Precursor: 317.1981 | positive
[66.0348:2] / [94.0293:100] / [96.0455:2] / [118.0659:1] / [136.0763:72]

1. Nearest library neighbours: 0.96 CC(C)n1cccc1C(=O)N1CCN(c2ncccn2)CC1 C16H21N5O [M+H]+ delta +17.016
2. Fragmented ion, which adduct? [M+H]+
3. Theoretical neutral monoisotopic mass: 316.1899
4. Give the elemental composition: C17H24N4O2
5. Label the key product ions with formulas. 136.0763 C8H10NO+; 94.0293 C5H4NO+
6. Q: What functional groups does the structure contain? amide; tertiary amine; piperazine
7. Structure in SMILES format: Cc1cc(CN2CCN(C(=O)c3cccn3C(C)C)CC2)no1
8. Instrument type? Bruker timsTOF Pro 2
9. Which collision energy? 40 eV
10. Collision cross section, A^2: 181.9
